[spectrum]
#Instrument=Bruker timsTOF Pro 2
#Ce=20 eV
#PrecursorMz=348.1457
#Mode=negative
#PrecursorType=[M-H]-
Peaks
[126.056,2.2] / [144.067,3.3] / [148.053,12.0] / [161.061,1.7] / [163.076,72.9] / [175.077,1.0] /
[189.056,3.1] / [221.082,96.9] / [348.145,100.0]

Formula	C18H23NO6
Groups	carboxylic acid, amide, methoxy, benzene ring, morpholine
Smiles	CC=Cc1ccc(OCC(=O)N2CCOC(CC(=O)O)C2)c(OC)c1
